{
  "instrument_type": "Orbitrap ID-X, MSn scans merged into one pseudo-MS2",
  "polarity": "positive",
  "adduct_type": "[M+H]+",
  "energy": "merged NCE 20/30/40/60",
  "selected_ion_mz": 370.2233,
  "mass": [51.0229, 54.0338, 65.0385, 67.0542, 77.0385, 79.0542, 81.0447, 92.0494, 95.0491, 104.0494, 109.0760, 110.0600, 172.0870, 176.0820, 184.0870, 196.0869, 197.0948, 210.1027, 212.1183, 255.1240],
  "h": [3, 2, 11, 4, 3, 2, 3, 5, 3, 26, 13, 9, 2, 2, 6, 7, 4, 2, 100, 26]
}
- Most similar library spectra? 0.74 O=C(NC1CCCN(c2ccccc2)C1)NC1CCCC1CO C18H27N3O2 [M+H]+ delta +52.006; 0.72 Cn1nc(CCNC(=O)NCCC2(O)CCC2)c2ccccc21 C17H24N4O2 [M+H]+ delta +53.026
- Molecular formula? C20H27N5O2
- Any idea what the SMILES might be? CN(C(=O)N1CCC(c2nc(-c3ccccc3)n[nH]2)CC1)C1CCOCC1
